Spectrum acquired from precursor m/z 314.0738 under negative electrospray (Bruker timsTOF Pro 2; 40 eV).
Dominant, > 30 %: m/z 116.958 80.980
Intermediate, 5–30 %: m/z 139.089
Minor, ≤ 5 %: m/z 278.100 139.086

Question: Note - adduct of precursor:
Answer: [M-H]-
Question: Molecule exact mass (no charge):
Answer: 315.0808
Question: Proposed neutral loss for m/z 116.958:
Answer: C9H15N3O2
Question: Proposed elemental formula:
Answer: C13H18ClN3O2S
Question: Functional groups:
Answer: amide; tertiary amine; piperidine; thiophene; aryl chloride
Question: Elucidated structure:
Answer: CNC(=O)CN1CCC(NC(=O)c2ccc(Cl)s2)CC1
